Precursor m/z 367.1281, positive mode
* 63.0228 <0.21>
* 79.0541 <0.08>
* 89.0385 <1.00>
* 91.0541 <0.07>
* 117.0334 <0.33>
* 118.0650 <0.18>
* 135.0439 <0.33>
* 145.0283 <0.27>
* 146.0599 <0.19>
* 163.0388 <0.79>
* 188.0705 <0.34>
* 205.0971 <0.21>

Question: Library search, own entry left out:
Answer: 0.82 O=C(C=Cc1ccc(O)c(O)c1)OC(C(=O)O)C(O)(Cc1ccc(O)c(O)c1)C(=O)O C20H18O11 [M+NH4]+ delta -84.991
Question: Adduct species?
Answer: [M+H]+
Question: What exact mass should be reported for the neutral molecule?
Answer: 366.1216
Question: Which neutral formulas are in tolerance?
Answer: C10H24FN2O9P (+1.3 ppm), C18H20F2N2O2S (-1.5 ppm), C20H18N2O5 (-2.0 ppm); 55 CHNOPSFCl formulas within 5 ppm
Question: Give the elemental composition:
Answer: C20H18N2O5
Question: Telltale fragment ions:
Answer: 163.0388 = caffeoyl acylium; 91.0541 = benzyl/tropylium
Question: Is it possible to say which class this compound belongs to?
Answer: Carboxylic acids and derivatives
Question: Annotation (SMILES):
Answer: O=C(C=Cc1ccc(O)c(O)c1)NC(Cc1c[nH]c2ccccc12)C(=O)O
Question: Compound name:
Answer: N-Caffeoyltryptophan
Question: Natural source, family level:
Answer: Rubiaceae
Question: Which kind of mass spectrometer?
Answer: Orbitrap ID-X, MSn scans merged into one pseudo-MS2
Question: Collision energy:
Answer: NCE 15/20/40/60 merged
